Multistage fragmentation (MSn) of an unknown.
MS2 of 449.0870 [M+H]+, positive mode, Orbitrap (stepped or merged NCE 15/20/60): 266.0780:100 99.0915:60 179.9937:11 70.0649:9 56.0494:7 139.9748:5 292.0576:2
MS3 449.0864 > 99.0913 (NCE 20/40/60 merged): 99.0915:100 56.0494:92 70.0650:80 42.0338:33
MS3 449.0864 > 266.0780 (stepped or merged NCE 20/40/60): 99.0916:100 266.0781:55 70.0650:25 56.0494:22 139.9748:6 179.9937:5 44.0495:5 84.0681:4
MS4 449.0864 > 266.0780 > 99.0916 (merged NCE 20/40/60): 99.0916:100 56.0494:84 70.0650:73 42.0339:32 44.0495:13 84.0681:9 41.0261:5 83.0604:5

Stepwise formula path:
C20H22ClN4O2S2+ -(C15H11ClN2O2S2)-> C5H11N2+
C20H22ClN4O2S2+ -(C8H6ClNO2)-> C12H16N3S2+ -(C7H5NS2)-> C5H11N2+
Question: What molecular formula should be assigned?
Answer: C20H21ClN4O2S2
Question: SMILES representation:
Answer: COc1ccc(Cl)cc1NC(=O)N1CCN(Cc2nc(-c3cccs3)cs2)CC1
